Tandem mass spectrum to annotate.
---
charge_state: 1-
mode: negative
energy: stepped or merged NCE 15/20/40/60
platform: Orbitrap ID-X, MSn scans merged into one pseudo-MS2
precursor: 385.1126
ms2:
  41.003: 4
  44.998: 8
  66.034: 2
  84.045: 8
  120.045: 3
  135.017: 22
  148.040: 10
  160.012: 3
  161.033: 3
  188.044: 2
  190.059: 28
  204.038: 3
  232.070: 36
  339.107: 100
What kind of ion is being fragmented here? [M+HCOO]-. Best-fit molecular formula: C15H15F3N4O2. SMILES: O=C(CCc1ccc(=O)[nH]c1)N1CCn2nc(C(F)(F)F)cc2C1.
